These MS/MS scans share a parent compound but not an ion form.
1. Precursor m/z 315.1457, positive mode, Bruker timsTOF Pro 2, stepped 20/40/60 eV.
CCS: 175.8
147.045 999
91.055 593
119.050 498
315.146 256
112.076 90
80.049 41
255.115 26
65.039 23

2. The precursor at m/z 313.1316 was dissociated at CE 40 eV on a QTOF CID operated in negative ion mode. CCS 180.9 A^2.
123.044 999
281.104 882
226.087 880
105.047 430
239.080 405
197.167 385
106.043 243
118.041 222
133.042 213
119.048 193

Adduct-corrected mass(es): 314.1384 from 315.1457 as [M+H]+; 314.1389 from 313.1316 as [M-H]-.
{"formula": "C16H18N4O3", "fragments": "from the [M-H]- precursor, 281.104 C15H13N4O2-; 226.087 C14H12NO2-; 118.041 C6H4N3-; 106.043 C5H4N3-; 105.047 C6H5N2-", "smiles": "COC1CN(C(=O)c2ccc3c(c2)COC3)CC1c1c[nH]nn1"}
